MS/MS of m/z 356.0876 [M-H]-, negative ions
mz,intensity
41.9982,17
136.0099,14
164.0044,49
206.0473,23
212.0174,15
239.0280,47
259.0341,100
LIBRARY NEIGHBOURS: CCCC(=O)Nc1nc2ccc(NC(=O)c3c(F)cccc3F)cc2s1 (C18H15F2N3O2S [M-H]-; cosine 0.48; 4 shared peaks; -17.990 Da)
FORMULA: C18H16FN3O2S
DIAGNOSTIC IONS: 41.9982 = cyanate
GROUPS: amide, benzene ring, thiazole, aryl fluoride
SMILES: CCCC(=O)Nc1nc2ccc(NC(=O)c3ccccc3F)cc2s1
NAME: N-[2-(butyrylamino)-1,3-benzothiazol-6-yl]-2-fluorobenzamide
INSTRUMENT: Orbitrap ID-X
COLLISION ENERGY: 60% (normalized)
